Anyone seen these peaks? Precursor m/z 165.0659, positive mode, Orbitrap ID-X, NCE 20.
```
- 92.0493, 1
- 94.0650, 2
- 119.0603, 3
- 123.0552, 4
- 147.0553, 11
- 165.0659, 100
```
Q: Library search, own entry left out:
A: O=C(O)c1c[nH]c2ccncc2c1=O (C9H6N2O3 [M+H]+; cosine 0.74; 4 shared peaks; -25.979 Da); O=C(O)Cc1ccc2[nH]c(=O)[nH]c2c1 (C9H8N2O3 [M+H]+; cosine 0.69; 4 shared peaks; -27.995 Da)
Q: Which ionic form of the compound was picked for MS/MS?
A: [M+H]+
Q: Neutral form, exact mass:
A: 164.0586
Q: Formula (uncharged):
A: C8H8N2O2
Q: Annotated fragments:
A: 147.0553 C8H7N2O+, 123.0552 C6H7N2O+, 119.0603 C7H7N2+
Q: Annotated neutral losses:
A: H2O (water) to 147.0553, CH2O2 (formic acid (or H2O + CO)) to 119.0603
Q: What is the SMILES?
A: O=C(O)c1cncnc1C1CC1
Q: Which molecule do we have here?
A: 4-cyclopropylpyrimidine-5-carboxylic acid
